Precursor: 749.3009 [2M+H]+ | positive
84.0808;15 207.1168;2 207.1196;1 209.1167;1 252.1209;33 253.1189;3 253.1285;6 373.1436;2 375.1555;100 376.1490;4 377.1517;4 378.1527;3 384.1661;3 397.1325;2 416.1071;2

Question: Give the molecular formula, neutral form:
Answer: C17H24F2N2O3S
Question: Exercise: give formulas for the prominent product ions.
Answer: 84.0808 C5H10N+
Question: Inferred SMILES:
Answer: CCN(C1CCN(C(=O)CCc2c(F)cccc2F)CC1)S(C)(=O)=O
Question: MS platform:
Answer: Bruker timsTOF Pro 2
Question: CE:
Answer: 40 eV
Question: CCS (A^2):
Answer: 265.8
